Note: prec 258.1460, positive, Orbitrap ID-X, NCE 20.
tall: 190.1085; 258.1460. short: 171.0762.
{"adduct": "[M+H]+", "neutral_mass": "257.1389", "formula": "C12H15N7", "groups": "pyrazole; pyrimidine", "smiles": "Cc1nc(NCCn2cccn2)c2cnn(C)c2n1"}
